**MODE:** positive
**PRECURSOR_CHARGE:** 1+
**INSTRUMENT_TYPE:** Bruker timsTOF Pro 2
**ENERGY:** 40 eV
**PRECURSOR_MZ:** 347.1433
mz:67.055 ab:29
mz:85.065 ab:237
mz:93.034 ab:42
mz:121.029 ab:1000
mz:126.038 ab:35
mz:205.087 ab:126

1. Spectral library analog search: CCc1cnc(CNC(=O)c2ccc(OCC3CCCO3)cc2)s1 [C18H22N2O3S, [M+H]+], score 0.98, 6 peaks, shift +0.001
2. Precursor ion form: [M+H]+
3. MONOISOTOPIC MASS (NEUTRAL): 346.1351
4. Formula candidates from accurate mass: C18H22N2O3S (+2.6 ppm), C15H26N2O3S2 (-7.1 ppm), C23H22OS (-9.0 ppm); 79 CHNOPSFCl formulas within 10 ppm
5. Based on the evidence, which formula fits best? C18H22N2O3S
6. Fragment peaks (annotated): 205.087 C12H13O3+, 121.029 C7H5O2+, 85.065 C5H9O+
7. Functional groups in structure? amide, benzene ring, thiazole
8. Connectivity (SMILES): Cc1nc(CCNC(=O)c2ccc(OCC3CCCO3)cc2)cs1
